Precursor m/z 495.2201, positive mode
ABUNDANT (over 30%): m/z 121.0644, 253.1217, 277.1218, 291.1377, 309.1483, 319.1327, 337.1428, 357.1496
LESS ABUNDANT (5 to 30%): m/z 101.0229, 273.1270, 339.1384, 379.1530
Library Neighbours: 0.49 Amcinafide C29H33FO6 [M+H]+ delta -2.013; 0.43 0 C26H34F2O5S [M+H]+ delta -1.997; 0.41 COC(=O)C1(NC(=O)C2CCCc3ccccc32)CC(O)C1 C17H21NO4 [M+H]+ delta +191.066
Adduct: [M+H]+
Formula: C26H32F2O7
Fragments: 379.1530 C23H23O5+; 357.1496 C21H22FO4+; 253.1217 C17H17O2+; 121.0644 C8H9O+; 101.0229 C4H5O3+
Class: Pregnane steroids
Smiles: CC12C=CC(=O)C=C1C(F)CC1C3CC4OC(C)(C)OC4(C(=O)COC(C)=O)C3(C)CC(O)C12F
Name: fluocinonide
Instrument: Orbitrap ID-X
Collision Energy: NCE 15%
